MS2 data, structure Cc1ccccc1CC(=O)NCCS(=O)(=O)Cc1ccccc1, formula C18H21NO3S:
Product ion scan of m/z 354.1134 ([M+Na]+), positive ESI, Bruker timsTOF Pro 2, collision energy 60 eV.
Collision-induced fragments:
105.0709	100	C8H9+
91.0541	8	C7H7+
138.0730	5
91.0566	5
93.0723	5
103.0578	4
183.0310	4
77.0388	3	C6H5+
81.0708	3
169.0771	3
132.0800	3	C9H10N+
183.1017	3
61.0081	3
